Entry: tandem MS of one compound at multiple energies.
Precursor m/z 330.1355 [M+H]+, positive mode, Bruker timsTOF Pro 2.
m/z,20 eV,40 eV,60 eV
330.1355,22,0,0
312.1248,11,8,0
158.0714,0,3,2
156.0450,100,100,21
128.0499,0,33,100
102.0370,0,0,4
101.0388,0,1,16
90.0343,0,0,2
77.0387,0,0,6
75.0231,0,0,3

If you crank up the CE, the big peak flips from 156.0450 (C10H6NO+) to 128.0499 (C9H6N+).
- Annotated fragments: 312.1248 C19H14N5+; 156.0450 C10H6NO+; 128.0499 C9H6N+
- Suggest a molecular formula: C19H15N5O
- Structure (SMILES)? Cn1cnc(-c2cccc(NC(=O)c3cccc4cccnc34)c2)n1
